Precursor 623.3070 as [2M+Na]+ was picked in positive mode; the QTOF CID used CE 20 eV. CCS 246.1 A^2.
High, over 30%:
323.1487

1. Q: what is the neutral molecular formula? C16H20N4O2
